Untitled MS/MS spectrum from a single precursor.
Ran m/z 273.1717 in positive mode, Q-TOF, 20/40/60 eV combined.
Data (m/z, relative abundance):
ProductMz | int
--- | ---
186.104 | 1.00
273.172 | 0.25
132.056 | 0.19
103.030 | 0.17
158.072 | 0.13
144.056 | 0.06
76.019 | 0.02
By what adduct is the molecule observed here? [M+H]+. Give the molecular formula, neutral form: C15H20N4O. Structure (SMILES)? N#Cc1cccc(N2CCCC2CN2CCOCC2)n1.
